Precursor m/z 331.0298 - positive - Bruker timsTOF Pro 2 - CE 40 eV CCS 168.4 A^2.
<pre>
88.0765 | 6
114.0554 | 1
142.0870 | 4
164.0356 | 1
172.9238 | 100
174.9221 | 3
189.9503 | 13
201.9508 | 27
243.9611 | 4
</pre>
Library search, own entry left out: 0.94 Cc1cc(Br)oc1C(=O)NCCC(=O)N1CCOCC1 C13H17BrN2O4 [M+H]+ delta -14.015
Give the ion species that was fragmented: [M+H]+
Best-fit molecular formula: C12H15BrN2O4
Give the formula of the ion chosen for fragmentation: C12H16BrN2O4+
Interpreted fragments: 201.9508 C6H5BrNO2+, 189.9503 C5H5BrNO2+, 172.9238 C5H2BrO2+, 142.0870 C7H12NO2+, 88.0765 C4H10NO+
Propose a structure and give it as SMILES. O=C(NCCC(=O)N1CCOCC1)c1ccc(Br)o1
